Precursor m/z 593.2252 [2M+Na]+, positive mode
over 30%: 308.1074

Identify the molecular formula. C14H17F2NO3. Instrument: Bruker timsTOF Pro 2. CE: 20 eV. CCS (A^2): 229.6.
